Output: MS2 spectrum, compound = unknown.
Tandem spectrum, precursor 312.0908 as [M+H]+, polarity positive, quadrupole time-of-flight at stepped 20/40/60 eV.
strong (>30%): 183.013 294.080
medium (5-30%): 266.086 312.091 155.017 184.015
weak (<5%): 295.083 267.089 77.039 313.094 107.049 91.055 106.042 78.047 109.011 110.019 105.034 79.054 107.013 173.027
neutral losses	H2O (water) to 294.080; CH2O2 (formic acid (or H2O + CO)) to 266.086
formula	C14H17NO5S
smiles	CS(=O)(=O)c1cccc(C(=O)N2CCCC(C(=O)O)C2)c1
